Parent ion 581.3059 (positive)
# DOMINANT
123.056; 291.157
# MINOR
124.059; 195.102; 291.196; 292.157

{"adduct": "[2M+H]+", "neutral_mass": "290.1491", "formula": "C13H18N6O2", "smiles": "Cc1c(C(=O)N2CCC(c3nc(=O)[nH][nH]3)CC2)cnn1C", "instrument": "Bruker timsTOF Pro 2", "collision_energy": "40 eV", "ccs": "219.8"}
